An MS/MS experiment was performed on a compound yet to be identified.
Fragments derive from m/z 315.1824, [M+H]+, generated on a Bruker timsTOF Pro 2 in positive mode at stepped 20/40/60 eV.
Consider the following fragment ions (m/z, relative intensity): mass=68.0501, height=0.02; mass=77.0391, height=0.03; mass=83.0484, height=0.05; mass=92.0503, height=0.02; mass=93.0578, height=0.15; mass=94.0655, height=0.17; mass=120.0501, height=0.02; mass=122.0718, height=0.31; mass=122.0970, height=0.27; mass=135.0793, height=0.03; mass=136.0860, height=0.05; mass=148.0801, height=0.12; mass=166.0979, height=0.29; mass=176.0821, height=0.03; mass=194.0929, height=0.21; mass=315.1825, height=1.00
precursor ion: C17H23N4O2+
fragments: 194.0929 C9H12N3O2+, 166.0979 C8H12N3O+, 136.0860 C7H10N3+, 122.0970 C8H12N+, 122.0718 C6H8N3+, 94.0655 C6H8N+, 93.0578 C6H7N+, 83.0484 C5H7O+
diagnostic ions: 77.0391 = phenyl
formula: C17H22N4O2
smiles: CCN(C(=O)Cc1nnc(C2CCOCC2)[nH]1)c1ccccc1
name: N-ethyl-2-[5-(oxan-4-yl)-4H-1,2,4-triazol-3-yl]-N-phenylacetamide
